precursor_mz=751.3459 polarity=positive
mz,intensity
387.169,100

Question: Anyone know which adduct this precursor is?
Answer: [2M+Na]+
Question: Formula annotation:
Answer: C22H24N2O3
Question: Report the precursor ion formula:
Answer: C44H48N4NaO6+
Question: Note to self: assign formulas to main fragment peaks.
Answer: 387.169 C22H24N2NaO3+
Question: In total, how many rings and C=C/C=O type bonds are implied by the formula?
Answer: 12
Question: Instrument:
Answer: Bruker timsTOF Pro 2
Question: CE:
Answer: 20/40/60 eV combined
Question: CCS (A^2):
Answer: 268.3
